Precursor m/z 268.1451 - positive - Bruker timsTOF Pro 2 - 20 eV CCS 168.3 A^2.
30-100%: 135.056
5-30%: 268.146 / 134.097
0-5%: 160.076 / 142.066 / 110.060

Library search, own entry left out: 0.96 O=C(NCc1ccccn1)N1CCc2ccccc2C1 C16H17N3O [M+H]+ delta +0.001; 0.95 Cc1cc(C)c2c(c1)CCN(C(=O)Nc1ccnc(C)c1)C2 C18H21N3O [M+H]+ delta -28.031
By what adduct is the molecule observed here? [M+H]+
Exact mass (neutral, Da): 267.1372
Formula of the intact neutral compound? C16H17N3O
Output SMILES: c1cncc(C)c1NC(=O)N1CCc2ccccc2C1
